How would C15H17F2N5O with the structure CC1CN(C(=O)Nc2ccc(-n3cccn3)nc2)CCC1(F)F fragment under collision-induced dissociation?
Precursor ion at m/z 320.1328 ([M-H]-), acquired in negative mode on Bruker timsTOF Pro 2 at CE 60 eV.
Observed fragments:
strong (>30%): 92.0496 94.0661 144.0196 158.0360
medium (5-30%): 89.0155 92.0248 106.0316 110.0413 115.0267 118.0165 130.0432 134.0359 157.0278 158.0599 159.0668 185.0486
weak (<5%): 91.0304 93.0293 104.0510 156.0335
CCS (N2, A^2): 175.8
